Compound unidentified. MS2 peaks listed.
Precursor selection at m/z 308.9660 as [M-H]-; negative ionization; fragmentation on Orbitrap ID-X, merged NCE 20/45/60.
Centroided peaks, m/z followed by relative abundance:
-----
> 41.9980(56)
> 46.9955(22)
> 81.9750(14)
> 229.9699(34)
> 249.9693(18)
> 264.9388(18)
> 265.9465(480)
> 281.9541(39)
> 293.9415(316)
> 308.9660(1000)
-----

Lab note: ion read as [M-H]-, so M = 308.9660 + 1.0073 = 309.9733 Da.
36 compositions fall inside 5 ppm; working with C13H8Cl2N2OS (-0.5 ppm; RDBE 10).
Subformula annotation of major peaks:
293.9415 C12H4Cl2N2OS-, loss of a methyl radical (CH3)
281.9541 C12H6Cl2NOS-, loss of hydrogen cyanide (CHN)
265.9465 C11H4Cl2N2S-, loss of C2H3O
41.9980 CNO-, loss of C12H7Cl2NS; cyanate
Fragment-to-structure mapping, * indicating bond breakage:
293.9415 *Sc1cc(-c2ccc(Cl)cc2Cl)[nH]c(=O)c1C#N
281.9541 *c1c(SC)cc(-c2ccc(Cl)cc2Cl)[nH]c1=O
In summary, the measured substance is CSc1cc(-c2ccc(Cl)cc2Cl)[nH]c(=O)c1C#N, of composition C13H8Cl2N2OS.
